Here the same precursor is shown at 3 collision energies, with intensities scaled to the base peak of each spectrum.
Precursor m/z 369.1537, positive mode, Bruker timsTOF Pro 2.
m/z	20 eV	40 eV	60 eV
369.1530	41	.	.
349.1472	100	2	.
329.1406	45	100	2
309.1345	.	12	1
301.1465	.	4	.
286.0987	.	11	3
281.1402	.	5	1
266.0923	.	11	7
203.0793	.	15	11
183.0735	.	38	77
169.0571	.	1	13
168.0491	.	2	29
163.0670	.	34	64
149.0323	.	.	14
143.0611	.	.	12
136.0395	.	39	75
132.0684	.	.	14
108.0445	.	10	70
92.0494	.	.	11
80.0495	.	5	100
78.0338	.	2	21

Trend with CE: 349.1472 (C17H19F2N4O2+) dominant early, 80.0495 (C5H6N+) dominant late.
Which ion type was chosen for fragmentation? [M+H]+
Major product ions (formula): 349.1472 C17H19F2N4O2+; 329.1406 C17H18FN4O2+; 309.1345 C17H17N4O2+; 266.0923 C15H12N3O2+; 203.0793 C9H10F3N2+; 169.0571 C8H7F2N2+; 168.0491 C8H6F2N2+; 163.0670 C9H8FN2+
Provide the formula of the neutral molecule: C17H19F3N4O2
Annotation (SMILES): CN(CC1CCc2nc(C(F)(F)F)cn2C1)C(=O)c1ccn(C)c(=O)c1
